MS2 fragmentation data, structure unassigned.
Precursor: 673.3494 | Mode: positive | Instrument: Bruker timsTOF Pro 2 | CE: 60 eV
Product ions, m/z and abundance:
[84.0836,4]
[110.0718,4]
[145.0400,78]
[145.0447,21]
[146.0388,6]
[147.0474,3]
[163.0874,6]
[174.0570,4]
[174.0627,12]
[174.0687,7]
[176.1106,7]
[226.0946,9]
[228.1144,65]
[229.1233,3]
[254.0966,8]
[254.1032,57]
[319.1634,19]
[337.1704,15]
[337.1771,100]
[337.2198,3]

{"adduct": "[2M+H]+", "formula": "C18H20N6O", "groups": "amide, aniline nitrogen, pyridine, piperidine, imidazole", "smiles": "Cc1ccc(NC2CCN(C(=O)c3cn4ccccc4n3)CC2)nn1"}
